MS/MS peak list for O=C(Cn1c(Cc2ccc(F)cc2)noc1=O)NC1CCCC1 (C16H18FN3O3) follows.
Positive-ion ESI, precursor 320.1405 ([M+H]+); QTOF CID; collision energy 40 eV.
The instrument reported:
       mz INTENSITY assignment
=============================
  109.045        64    C7H6F+
  124.057        12
  134.041         3
  135.049       100
  146.041         5
  150.059         5  C8H7FN2+
  163.067        63  C9H8FN2+
  191.063         4 C10H8FN2O+
  207.057         3 C10H8FN2O2+
Ion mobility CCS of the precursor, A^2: 166.8
